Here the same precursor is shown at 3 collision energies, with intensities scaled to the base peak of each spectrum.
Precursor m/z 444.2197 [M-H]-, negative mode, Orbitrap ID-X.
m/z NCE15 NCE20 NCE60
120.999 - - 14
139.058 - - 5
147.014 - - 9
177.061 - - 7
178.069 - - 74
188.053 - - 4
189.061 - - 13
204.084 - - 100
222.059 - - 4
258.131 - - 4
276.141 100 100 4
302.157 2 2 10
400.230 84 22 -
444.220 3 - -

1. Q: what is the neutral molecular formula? C25H35NO4S
2. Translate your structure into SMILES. CC1CCC(C(=O)N(c2cc(C#CC(C)(C)C)sc2C(=O)O)C2CCC(O)CC2)CC1
3. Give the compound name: Lomibuvir
